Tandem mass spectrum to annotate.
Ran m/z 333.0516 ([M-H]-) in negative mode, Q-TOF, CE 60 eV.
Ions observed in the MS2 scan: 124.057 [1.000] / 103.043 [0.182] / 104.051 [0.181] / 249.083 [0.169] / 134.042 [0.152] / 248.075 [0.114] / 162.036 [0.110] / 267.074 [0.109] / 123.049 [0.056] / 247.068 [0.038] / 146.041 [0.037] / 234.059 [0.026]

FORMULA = C16H12F2N2O2S
SMILES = Cc1ccc(NS(=O)(=O)c2cnc3ccc(F)cc3c2)c(F)c1
